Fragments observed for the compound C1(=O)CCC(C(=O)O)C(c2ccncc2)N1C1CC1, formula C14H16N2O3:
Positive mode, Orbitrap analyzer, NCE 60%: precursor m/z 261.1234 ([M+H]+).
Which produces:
80.049 100 C5H6N+
82.029 12 C4H4NO+
82.065 8 C5H8N+
91.054 11
93.057 18 C6H7N+
96.044 10 C5H6NO+
106.065 23 C7H8N+
117.057 11 C8H7N+
118.065 18 C8H8N+
119.060 9 C7H7N2+
120.081 7 C8H10N+
130.065 11 C9H8N+
132.081 15 C9H10N+
144.081 7 C10H10N+
160.076 43 C10H10NO+
175.087 15 C10H11N2O+
